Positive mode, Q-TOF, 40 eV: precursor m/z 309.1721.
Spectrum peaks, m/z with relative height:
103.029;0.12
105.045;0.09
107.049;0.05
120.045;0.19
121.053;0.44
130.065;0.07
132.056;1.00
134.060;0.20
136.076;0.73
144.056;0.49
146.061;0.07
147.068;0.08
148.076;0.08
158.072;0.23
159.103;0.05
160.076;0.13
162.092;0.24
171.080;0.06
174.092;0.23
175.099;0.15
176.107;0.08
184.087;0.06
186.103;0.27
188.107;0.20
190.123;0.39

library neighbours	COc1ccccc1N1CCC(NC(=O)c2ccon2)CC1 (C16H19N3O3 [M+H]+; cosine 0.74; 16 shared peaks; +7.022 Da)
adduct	[M+H]+
neutral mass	308.1637
candidate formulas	C16H25N2O2P (-1.8 ppm), C18H20N4O (+3.6 ppm), C8H18F2N10O (+4.9 ppm), C18H28S2 (+5.1 ppm), C13H26FN2O3P (-5.5 ppm); 23 CHNOPSFCl formulas within 10 ppm
formula	C18H20N4O
smiles	COc1ccccc1N1CCC(CNc2cc(C#N)ccn2)C1
